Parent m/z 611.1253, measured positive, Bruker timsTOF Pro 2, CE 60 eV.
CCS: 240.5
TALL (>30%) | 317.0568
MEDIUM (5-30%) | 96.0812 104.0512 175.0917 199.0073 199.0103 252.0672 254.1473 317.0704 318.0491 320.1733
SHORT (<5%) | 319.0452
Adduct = [2M+Na]+
Neutral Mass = 294.0674
Formula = C13H14N2O4S
Precursor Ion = C26H28N4NaO8S2+
Fragments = 317.0568 C13H14N2NaO4S+
Smiles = Cc1cc(C)n(S(=O)(=O)c2ccc3c(c2)OCCO3)n1
